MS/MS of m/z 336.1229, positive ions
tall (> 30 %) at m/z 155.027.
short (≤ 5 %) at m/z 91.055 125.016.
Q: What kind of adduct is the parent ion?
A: [M+H]+
Q: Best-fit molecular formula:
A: C15H18ClN5O2
Q: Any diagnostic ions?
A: 91.055 = benzyl/tropylium
Q: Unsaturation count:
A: 9
Q: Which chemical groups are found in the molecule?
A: amide; methoxy; tertiary amine; benzene ring; pyrrolidine; aryl chloride
Q: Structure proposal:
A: COc1ccc(CN2CCC(n3cc(C(N)=O)nn3)C2)c(Cl)c1
Q: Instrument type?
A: Bruker timsTOF Pro 2
Q: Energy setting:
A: 40 eV
Q: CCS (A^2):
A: 181.5
